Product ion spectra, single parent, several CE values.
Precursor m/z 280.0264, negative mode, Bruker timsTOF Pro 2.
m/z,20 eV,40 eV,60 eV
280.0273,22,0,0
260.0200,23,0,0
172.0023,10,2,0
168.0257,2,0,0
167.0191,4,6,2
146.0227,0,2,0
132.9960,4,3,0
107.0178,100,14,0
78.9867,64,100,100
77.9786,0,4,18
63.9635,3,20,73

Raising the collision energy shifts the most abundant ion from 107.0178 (C3H7O2S-) to 78.9867 (CH3O2S-).
Question: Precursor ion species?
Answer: [M-H]-
Question: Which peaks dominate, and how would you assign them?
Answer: 260.0200 C10H8F2NO3S-, 172.0023 C7HF3NO-, 107.0178 C3H7O2S-, 78.9867 CH3O2S-, 77.9786 CH2O2S-, 63.9635 O2S-
Question: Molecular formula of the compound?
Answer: C10H10F3NO3S
Question: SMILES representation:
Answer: CCS(=O)(=O)CC(=O)Nc1ccc(F)c(F)c1F
